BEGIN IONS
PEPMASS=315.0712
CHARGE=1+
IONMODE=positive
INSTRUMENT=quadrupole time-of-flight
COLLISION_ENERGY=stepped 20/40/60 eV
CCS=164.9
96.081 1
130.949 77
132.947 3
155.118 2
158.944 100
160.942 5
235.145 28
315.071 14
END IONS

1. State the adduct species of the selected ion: [M+H]+
2. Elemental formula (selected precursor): C13H20BrN2O2+
3. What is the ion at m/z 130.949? C4H4Br+
4. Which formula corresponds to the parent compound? C13H19BrN2O2
5. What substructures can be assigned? amide; tertiary amine; piperidine; furan; aryl bromide
6. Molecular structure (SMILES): NC(=O)CCC1CCCN(Cc2ccc(Br)o2)C1
7. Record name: 3-{1-[(5-bromofuran-2-yl)methyl]piperidin-3-yl}propanamide
